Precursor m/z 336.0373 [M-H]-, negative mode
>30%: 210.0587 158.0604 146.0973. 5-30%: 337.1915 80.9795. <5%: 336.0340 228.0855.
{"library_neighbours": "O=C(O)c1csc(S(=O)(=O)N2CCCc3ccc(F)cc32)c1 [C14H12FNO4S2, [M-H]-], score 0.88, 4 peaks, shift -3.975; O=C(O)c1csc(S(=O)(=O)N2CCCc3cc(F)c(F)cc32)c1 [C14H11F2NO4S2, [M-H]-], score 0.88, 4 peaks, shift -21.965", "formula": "C15H15NO4S2", "rdbe": "9", "groups": "carboxylic acid; aniline nitrogen; sulfonamide; benzene ring; thiophene", "smiles": "O=C(O)c1csc(S(=O)(=O)N2CCCc3cc(C)ccc32)c1", "instrument": "Bruker timsTOF Pro 2", "collision_energy": "20 eV", "ccs": "185.1"}
